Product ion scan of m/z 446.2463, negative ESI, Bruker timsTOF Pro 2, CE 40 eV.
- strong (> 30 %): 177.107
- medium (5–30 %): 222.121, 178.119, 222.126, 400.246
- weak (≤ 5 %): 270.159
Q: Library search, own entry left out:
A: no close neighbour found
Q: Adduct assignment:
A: [M+HCOO]-
Q: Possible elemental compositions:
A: C23H32FN3O2 (+0.6 ppm), C18H35N5O3S (+5.1 ppm), C17H34F3N3O4 (-5.1 ppm), C17H37ClFN3O4 (+6.1 ppm); 48 CHNOPSFCl formulas within 10 ppm
Q: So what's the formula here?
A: C23H32FN3O2
Q: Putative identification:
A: 1-(1-cyclopropanecarbonylpiperidin-4-yl)-3-{[1-(3-fluorophenyl)cyclohexyl]methyl}urea
Q: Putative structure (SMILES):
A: O=C(NCC1(c2cccc(F)c2)CCCCC1)NC1CCN(C(=O)C2CC2)CC1
